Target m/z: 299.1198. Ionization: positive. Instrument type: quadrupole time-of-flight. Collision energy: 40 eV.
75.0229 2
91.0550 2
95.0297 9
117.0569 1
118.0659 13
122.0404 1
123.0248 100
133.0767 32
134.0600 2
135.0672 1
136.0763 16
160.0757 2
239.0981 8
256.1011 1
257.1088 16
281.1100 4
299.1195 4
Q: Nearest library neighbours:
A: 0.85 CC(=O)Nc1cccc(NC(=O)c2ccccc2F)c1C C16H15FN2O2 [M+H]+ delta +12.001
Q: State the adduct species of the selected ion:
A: [M+H]+
Q: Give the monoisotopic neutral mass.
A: 298.1118
Q: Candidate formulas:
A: C11H23ClN2O3S (+2.5 ppm), C17H15FN2O2 (+2.6 ppm), C14H19ClF4 (+4.6 ppm), C9H19FN4O4S (+4.8 ppm), C12H24ClO4P (+8.2 ppm); 36 CHNOPSFCl formulas within 10 ppm
Q: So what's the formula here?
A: C17H15FN2O2
Q: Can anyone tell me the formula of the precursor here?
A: C17H16FN2O2+
Q: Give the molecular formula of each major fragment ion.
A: 281.1100 C17H14FN2O+, 257.1088 C15H14FN2O+, 239.0981 C15H12FN2+, 123.0248 C7H4FO+, 95.0297 C6H4F+
Q: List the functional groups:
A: amide, benzene ring, aryl fluoride
Q: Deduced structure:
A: c1ccc(C(=O)Nc2ccc3c(c2)CCN3C(C)=O)c(F)c1
